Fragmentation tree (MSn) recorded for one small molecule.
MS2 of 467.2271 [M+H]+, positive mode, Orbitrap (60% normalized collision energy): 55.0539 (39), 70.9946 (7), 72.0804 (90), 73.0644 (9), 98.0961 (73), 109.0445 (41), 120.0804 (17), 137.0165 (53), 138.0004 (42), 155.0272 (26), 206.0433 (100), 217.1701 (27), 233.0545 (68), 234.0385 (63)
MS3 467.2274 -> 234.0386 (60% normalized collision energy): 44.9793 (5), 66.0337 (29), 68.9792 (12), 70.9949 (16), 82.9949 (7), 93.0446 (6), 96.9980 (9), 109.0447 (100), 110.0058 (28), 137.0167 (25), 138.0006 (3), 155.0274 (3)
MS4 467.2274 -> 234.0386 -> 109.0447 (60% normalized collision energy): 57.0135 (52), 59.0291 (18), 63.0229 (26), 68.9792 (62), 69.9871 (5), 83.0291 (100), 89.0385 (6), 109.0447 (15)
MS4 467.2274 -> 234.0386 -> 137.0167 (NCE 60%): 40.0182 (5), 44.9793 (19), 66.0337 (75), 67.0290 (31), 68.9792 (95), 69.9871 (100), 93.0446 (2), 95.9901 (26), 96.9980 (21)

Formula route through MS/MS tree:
C26H32FN4OS+ -(C14H23N3)-> C12H9FNOS+ -(C5H3NOS)-> C7H6F+
Which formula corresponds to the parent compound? C26H31FN4OS. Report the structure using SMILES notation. O=C(Cc1csc(Cc2ccc(F)cc2)n1)NCCCCN1CCN(c2ccccc2)CC1.
